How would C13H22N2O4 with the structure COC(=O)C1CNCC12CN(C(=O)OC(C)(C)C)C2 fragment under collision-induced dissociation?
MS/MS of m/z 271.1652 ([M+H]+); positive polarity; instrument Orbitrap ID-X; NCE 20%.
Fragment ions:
strong (>30%): 154.086 215.103
medium (5-30%): 44.049 57.070 122.060 128.070 139.087 142.086 171.113 183.076 271.165
weak (<5%): 94.065 96.044 110.060 153.102 197.092
